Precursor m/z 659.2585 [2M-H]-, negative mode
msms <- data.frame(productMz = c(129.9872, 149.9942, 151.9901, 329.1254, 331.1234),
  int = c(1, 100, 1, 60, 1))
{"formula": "C14H20F2N4OS", "smiles": "CC1(C)C2CCC1(C)C(NC(=O)Nc1nnc(C(F)F)s1)C2", "instrument": "Bruker timsTOF Pro 2", "collision_energy": "60 eV", "ccs": "252.7"}
